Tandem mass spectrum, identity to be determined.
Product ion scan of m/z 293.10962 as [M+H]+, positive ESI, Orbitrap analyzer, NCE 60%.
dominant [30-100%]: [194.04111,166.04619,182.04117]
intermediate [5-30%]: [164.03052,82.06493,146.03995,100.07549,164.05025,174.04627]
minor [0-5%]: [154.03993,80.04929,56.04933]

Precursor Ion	C15H15F2N2O2+
Fragments	194.04111 C10H6F2NO+, 166.04619 C9H6F2N+, 164.03052 C9H4F2N+
Formula	C15H14F2N2O2
Rdbe	9
Smiles	O=C(c1cnc2c(F)ccc(F)c2c1)N1CCCC(O)C1
